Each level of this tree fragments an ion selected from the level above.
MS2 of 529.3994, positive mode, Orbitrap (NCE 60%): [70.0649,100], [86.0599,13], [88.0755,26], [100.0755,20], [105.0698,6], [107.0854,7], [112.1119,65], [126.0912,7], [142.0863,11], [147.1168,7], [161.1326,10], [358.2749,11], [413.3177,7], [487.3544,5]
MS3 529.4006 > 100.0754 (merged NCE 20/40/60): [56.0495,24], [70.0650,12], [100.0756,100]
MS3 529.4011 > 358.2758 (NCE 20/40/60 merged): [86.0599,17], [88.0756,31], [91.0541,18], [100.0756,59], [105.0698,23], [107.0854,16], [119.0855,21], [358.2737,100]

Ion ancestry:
C32H53N2O4+ -(C27H43NO3)-> C5H10NO+
C32H53N2O4+ -(C9H17NO2)-> C23H36NO2+
adduct	[M]+
formula	C32H53N2O4+
smiles	C=CC[N+]1(C2CC3C4CCC5CC(O)C(N6CCOCC6)CC5(C)C4CCC3(C)C2OC(C)=O)CCCC1
name	Rocuronium
